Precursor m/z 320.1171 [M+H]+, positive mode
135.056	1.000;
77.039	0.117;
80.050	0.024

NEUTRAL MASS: 319.1088
FORMULA: C16H18ClN3O2
FRAGMENTS: 135.056 C7H7N2O+, 77.039 C6H5+
SMILES: COC(CNC(=O)c1n[nH]c2c1CCC2)c1cccc(Cl)c1
NAME: N-[2-(3-chlorophenyl)-2-methoxyethyl]-1H,4H,5H,6H-cyclopenta[c]pyrazole-3-carboxamide
INSTRUMENT: Bruker timsTOF Pro 2
COLLISION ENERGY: 60 eV
CCS: 176.3
